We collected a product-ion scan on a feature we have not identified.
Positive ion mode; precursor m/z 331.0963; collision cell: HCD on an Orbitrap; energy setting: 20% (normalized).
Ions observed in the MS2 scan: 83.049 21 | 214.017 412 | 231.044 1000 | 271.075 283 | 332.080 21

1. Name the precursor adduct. [M+H]+
2. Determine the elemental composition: C13H18N2O6S
3. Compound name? 3-(3-carbamoyl-4-methoxybenzenesulfonamido)-3-methylbutanoic acid
4. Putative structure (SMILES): COc1ccc(S(=O)(=O)NC(C)(C)CC(=O)O)cc1C(N)=O
